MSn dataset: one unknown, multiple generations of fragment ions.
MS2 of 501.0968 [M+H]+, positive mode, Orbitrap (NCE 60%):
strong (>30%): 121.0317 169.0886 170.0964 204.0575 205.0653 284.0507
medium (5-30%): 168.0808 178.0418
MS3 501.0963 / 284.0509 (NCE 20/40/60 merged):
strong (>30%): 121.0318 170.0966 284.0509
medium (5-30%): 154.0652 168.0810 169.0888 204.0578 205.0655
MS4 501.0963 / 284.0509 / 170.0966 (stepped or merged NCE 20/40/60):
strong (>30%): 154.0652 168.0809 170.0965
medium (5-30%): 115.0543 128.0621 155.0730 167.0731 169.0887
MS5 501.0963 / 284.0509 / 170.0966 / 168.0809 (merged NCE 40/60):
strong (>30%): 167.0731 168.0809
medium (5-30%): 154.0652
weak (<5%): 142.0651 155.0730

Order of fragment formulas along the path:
C21H21ClF3N4O3S+, minus C8H6F3N3O gives C13H15ClNO2S+, minus CH3ClO2S gives C12H12N+, minus H2 gives C12H10N+
- State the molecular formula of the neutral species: C21H20ClF3N4O3S
- Elucidated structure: CS(=O)(=O)CCCn1c(Cn2c(=O)n(CC(F)(F)F)c3ccncc32)cc2cc(Cl)ccc21
- Proposed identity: Rilematovir
